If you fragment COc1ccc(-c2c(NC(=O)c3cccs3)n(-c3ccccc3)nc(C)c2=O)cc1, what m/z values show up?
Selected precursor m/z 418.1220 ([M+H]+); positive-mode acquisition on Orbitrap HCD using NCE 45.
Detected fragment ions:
Tall, above 30% of base peak: 110.990 [C5H3OS+]	309.123. Medium, 5-30%: 308.139 [C18H18N3O2+]. Short, below 5%: 418.122 [C23H20N3O3S+].
